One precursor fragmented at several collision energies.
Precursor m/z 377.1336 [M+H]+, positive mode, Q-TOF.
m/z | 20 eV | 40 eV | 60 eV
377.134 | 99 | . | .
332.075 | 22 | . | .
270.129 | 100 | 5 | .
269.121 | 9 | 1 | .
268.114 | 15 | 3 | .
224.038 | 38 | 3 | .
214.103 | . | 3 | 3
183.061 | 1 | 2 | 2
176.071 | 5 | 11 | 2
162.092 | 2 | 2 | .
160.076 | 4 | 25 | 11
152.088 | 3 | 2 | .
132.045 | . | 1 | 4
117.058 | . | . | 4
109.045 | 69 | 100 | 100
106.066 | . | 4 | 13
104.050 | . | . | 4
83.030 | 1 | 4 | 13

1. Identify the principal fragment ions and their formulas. 332.075 C17H15FNO3S+; 224.038 C10H10NO3S+; 160.076 C10H10NO+; 109.045 C7H6F+
2. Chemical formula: C19H21FN2O3S
3. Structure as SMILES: CCN(Cc1cccc(F)c1)S(=O)(=O)c1ccc(N2CCCC2=O)cc1
